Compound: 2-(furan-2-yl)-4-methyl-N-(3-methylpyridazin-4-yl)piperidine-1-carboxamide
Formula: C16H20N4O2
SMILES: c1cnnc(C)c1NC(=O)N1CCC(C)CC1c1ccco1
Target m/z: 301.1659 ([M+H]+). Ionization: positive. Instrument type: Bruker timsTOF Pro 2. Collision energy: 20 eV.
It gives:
81.0343 (12, C5H5O+), 98.0970 (8, C6H12N+), 110.0718 (24, C5H8N3+), 111.0561 (4, C5H7N2O+), 121.1018 (3, C9H13+), 136.0511 (54, C6H6N3O+), 149.0603 (10, C9H9O2+), 149.0969 (22, C10H13O+), 164.1080 (7, C10H14NO+), 166.1234 (93, C10H16NO+), 192.1025 (100, C11H14NO2+), 301.1665 (80, C16H21N4O2+)
CCS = 172.7
